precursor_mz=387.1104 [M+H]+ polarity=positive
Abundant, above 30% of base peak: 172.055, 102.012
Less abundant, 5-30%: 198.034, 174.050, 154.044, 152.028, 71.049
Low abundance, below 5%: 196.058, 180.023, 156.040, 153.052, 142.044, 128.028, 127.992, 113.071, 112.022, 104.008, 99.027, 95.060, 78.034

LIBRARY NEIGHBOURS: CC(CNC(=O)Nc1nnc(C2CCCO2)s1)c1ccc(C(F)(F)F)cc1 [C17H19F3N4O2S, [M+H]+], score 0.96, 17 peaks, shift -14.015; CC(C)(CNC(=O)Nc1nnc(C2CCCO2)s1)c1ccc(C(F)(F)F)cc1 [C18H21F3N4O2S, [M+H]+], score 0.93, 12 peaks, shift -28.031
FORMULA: C16H17F3N4O2S
FRAGMENTS: 152.028 C6H6N3S+, 102.012 C2H4N3S+, 71.049 C4H7O+
RDBE: 9
NAME: 3-[5-(oxolan-2-yl)-1,3,4-thiadiazol-2-yl]-1-{2-[4-(trifluoromethyl)phenyl]ethyl}urea
SMILES: O=C(NCCc1ccc(C(F)(F)F)cc1)Nc1nnc(C2CCCO2)s1
INSTRUMENT: Bruker timsTOF Pro 2
COLLISION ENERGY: 40 eV
CCS: 177.2
